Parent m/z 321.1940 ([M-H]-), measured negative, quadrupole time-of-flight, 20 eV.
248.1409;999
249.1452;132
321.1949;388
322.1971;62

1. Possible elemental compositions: C9H26N10OS (+0.3 ppm), C16H26N4O3 (+2.4 ppm), C14H23FN8 (-5.3 ppm), C16H26F4N2 (-6.0 ppm), C15H30O7 (+6.6 ppm); 16 CHNOPSFCl formulas within 10 ppm
2. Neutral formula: C16H26N4O3
3. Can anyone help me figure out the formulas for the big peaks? 248.1409 C13H18N3O2-
4. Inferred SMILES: CNC(=O)CC1(O)CCCN(C(=O)c2c[nH]nc2C(C)(C)C)C1
5. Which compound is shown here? 2-[1-(3-tert-butyl-1H-pyrazole-4-carbonyl)-3-hydroxypiperidin-3-yl]-N-methylacetamide
